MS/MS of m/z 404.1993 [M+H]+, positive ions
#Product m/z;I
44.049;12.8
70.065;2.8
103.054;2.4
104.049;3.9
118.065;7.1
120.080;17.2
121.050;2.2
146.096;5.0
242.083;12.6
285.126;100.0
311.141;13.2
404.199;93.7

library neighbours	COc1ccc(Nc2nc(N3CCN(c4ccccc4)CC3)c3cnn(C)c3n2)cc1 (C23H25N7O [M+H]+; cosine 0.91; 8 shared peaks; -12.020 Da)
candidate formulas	C22H22FN7 (-0.1 ppm), C13H31ClFN7O2S (-3.0 ppm), C16H32F2NO6P (-3.7 ppm), C29H25NO (-3.9 ppm), C15H35Cl2N5OS (-4.7 ppm); 49 CHNOPSFCl formulas within 5 ppm
formula	C22H22FN7
groups	aniline nitrogen; benzene ring; piperazine; pyrazole; pyrimidine; aryl fluoride
smiles	Cn1ncc2c(N3CCN(c4ccccc4)CC3)nc(Nc3cccc(F)c3)nc21
instrument	Orbitrap ID-X
collision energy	merged NCE 20/45/60
